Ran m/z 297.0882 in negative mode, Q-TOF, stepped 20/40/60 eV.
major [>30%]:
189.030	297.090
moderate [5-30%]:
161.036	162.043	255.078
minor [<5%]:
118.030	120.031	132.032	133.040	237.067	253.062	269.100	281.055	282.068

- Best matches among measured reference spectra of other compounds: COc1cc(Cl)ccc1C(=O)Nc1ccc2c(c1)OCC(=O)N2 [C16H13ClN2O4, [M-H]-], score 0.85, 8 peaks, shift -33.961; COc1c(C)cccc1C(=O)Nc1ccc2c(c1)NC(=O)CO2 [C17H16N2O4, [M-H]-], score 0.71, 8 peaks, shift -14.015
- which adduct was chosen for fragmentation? [M-H]-
- Give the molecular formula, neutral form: C16H14N2O4
- Major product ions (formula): 255.078 C14H11N2O3-, 189.030 C9H5N2O3-, 162.043 C8H6N2O2-, 161.036 C8H5N2O2-, 133.040 C7H5N2O-
- Putative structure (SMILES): COc1ccccc1C(=O)Nc1ccc2c(c1)OCC(=O)N2
- Identity: 2-methoxy-N-(3-oxo-3,4-dihydro-2H-1,4-benzoxazin-7-yl)benzamide
